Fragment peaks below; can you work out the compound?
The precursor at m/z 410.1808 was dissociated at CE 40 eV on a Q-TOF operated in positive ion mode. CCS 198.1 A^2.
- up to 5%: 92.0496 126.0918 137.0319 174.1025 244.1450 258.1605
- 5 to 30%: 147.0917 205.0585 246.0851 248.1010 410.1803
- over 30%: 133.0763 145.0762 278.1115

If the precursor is [M+H]+, then M = 410.1808 - 1.0073 = 409.1735 Da.
Against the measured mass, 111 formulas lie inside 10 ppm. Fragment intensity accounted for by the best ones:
C21H26ClF2N3O +0.7 ppm, 100%
C15H24N9O3P -1.1 ppm, 100%
C20H26F2N3O2P +1.1 ppm, 100%
C16H24ClN9O2 -1.5 ppm, 100%
C19H22F3N5O2 +2.4 ppm, 100%
In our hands C19H22F3N5O2 and C15H24N9O3P covered the product ions equally; we went with C19H22F3N5O2 (+2.4 ppm, RDBE 10).
Subformula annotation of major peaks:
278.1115 C11H15F3N3O2+, loss of C8H8N2
248.1010 C10H13F3N3O+, loss of C9H10N2O
246.0851 C10H11F3N3O+, loss of C9H12N2O
205.0585 C8H8F3N2O+, loss of C11H15N3O
147.0917 C9H11N2+, loss of C10H12F3N3O2
145.0762 C9H9N2+, loss of C10H14F3N3O2
133.0763 C8H9N2+, loss of C11H14F3N3O2
What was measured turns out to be COC1(c2nc(CC(F)(F)F)no2)CCN(Cc2cnc3ccc(C)cn23)CC1, i.e. C19H22F3N5O2.
